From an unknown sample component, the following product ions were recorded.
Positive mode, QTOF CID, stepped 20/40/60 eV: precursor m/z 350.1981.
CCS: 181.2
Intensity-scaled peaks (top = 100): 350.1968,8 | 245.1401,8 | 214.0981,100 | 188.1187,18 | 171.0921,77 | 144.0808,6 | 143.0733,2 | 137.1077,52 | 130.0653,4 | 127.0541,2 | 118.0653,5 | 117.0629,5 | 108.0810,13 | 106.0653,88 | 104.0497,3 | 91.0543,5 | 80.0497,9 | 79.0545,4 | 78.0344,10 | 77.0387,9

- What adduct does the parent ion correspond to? [M+H]+
- Molecular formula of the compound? C20H23N5O
- Deduced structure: CC(c1cccnc1)N(C)C(=O)NCCc1ccn(-c2ccccc2)n1
